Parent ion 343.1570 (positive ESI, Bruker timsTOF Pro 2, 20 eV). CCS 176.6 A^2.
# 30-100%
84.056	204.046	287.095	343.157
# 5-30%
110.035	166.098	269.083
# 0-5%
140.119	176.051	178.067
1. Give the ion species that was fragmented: [M+H]+
2. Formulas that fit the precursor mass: C9H21F2N8O2P (+1.2 ppm), C18H19FN4O2 (+1.5 ppm), C10H26N6O3S2 (-3.1 ppm); 56 CHNOPSFCl formulas within 10 ppm
3. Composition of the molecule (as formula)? C18H19FN4O2
4. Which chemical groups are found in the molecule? amide; benzene ring; pyrazole; aryl fluoride
5. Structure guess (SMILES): CCC(C)n1nccc1NC(=O)Cc1coc(-c2ccc(F)cc2)n1
